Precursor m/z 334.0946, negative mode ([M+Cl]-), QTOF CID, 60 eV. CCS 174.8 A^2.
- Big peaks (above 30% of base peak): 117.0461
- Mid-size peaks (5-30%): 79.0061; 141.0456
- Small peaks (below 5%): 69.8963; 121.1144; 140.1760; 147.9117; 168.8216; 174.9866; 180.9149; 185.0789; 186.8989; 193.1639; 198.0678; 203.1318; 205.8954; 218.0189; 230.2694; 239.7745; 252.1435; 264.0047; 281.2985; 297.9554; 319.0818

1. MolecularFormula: C14H16F3N3O
2. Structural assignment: O=C(CCC(F)(F)F)NCCCn1cnc2ccccc21
